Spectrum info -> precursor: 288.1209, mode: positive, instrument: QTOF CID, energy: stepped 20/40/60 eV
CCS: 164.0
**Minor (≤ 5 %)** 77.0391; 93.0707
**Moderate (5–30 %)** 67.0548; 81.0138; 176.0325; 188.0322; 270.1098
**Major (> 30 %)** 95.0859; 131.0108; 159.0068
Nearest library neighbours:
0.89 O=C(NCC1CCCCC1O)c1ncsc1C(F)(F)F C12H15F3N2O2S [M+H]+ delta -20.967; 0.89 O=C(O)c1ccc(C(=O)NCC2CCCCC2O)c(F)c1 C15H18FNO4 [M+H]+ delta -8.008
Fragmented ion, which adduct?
[M+H]+
Neutral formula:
C14H16F3NO2
Precursor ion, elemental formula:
C14H17F3NO2+
Groups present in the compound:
amide, alcohol, benzene ring, aryl fluoride
SMILES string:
O=C(NCC(O)C1CCCC1)c1cc(F)c(F)c(F)c1
